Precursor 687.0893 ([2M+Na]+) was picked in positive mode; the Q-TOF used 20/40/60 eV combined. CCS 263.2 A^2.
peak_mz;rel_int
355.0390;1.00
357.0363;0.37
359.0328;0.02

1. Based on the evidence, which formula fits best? C15H13ClN4OS
